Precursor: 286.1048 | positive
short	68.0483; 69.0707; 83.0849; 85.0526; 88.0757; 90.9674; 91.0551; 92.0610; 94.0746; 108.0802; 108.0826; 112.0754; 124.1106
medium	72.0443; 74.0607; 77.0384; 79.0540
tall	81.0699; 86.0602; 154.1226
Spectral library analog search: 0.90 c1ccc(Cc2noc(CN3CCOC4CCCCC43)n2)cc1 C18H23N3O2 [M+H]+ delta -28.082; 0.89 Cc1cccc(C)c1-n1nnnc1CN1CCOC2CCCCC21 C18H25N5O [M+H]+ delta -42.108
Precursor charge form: [M+H]+
Formulas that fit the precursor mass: C12H19N3OS2 (+2.0 ppm), C9H20FN3O2S2 (-2.0 ppm), C9H17F2N3O3S (+5.8 ppm); 33 CHNOPSFCl formulas within 10 ppm
Neutral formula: C12H19N3OS2
Which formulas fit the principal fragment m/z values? 154.1226 C9H16NO+, 112.0754 C6H10NO+, 86.0602 C4H8NO+, 81.0699 C6H9+, 79.0540 C6H7+, 77.0384 C6H5+, 74.0607 C3H8NO+, 72.0443 C3H6NO+
What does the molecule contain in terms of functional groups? tertiary amine; thioether; morpholine
Predicted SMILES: C1CCC2OCCN(Cc3nnc(SC)s3)C2C1
Instrument: Bruker timsTOF Pro 2
Energy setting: 60 eV
Collision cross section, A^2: 165.2
